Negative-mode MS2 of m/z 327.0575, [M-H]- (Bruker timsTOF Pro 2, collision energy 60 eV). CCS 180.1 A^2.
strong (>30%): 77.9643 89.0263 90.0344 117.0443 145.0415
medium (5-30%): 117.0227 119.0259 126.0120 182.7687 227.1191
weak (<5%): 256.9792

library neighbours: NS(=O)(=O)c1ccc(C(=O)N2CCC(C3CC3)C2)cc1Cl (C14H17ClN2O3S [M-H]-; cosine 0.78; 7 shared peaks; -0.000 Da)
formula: C14H17ClN2O3S
smiles: NS(=O)(=O)c1ccc(C(=O)N2CC3CCCCC32)c(Cl)c1
